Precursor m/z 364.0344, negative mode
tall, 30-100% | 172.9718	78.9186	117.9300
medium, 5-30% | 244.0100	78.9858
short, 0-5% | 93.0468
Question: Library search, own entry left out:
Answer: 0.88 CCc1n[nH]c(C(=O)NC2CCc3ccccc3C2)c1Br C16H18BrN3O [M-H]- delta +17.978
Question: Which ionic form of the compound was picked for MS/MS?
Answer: [M-H]-
Question: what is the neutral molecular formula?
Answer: C12H20BrN3O3S
Question: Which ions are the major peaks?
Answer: 244.0100 C8H11BrN3O-; 172.9718 C5H6BrN2-; 78.9186 Br-
Question: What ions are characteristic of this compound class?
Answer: 78.9186 = bromide
Question: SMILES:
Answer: CCc1n[nH]c(C(=O)N(CC)C(C)CS(C)(=O)=O)c1Br
Question: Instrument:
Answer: Bruker timsTOF Pro 2
Question: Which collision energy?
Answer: 40 eV
Question: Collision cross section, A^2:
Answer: 172.1
